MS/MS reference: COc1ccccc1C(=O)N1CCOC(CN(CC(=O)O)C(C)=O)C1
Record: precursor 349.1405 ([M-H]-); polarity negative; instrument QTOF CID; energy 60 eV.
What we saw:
m/z 72.047 (I 100) "C3H6NO-"
m/z 77.042 (I 7) "C6H5-"
m/z 86.061 (I 3) "C4H8NO-"
m/z 93.035 (I 92) "C6H5O-"
m/z 107.047 (I 3)
m/z 107.050 (I 5) "C7H7O-"
m/z 117.034 (I 3) "C8H5O-"
m/z 119.052 (I 6) "C8H7O-"
m/z 133.030 (I 8) "C8H5O2-"
m/z 137.026 (I 17) "C7H5O3-"
m/z 144.045 (I 13) "C9H6NO-"
m/z 151.040 (I 4) "C8H7O3-"
m/z 156.051 (I 7)
m/z 158.060 (I 3) "C10H8NO-"
m/z 162.053 (I 5)
